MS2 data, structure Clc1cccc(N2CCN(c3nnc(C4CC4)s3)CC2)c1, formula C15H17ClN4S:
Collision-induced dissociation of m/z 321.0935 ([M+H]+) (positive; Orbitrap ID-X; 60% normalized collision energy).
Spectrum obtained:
Product m/z | Rel. Int. | ion
:-: | :-: | :-:
74.0057 | 0.33 | 
102.0245 | 0.31 | 
118.0650 | 0.57 | C8H8N+
119.0728 | 0.93 | C8H9N+
125.0166 | 0.89 | C5H5N2S+
138.0104 | 0.45 | C7H5ClN+
154.0416 | 0.87 | C8H9ClN+
168.0588 | 1.00 | C7H10N3S+
